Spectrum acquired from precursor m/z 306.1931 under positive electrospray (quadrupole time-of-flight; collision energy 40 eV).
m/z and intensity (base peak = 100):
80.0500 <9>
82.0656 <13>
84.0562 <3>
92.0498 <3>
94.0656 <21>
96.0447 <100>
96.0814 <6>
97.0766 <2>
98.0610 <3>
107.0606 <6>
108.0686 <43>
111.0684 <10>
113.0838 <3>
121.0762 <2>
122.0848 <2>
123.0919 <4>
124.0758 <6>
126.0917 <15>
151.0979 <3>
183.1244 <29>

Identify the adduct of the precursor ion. [M+H]+
Best-fit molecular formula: C15H23N5O2
Which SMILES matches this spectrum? CCc1noc(C)c1CN1CC(OC)C(c2cn(C)nn2)C1
